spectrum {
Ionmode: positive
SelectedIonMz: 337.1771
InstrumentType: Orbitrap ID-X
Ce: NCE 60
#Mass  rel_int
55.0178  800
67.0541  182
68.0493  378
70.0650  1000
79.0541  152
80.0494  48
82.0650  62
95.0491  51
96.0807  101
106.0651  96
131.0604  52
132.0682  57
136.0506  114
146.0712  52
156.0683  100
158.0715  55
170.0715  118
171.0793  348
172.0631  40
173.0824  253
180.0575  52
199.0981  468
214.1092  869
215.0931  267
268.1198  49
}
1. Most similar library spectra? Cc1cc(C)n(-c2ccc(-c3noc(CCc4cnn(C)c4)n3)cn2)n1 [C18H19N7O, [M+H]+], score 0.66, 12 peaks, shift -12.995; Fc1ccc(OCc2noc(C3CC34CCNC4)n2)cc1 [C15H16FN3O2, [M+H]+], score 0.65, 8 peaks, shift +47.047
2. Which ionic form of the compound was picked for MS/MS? [M+H]+
3. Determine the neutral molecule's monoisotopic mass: 336.1699
4. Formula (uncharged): C18H20N6O
5. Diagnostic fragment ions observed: 70.0650 = pyrrolinium (proline/pyrrolidine immonium)
6. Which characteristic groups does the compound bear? secondary amine, pyridine, pyrrolidine, pyrazole
7. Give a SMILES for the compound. Cc1cc(C)n(-c2ccc(-c3noc(C4CC45CCNC5)n3)cn2)n1
